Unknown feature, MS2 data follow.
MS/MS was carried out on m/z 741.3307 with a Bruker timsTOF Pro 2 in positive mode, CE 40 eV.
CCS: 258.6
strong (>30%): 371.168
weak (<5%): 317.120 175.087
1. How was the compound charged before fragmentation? [2M+H]+
2. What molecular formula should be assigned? C20H20F2N4O
3. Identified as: 6-[(cyclopropylmethyl)amino]-N-[2-(4,6-difluoro-1H-indol-3-yl)ethyl]pyridine-3-carboxamide
4. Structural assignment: C(Cc1c[nH]c2cc(F)cc(F)c12)NC(=O)c1ccc(NCC2CC2)nc1
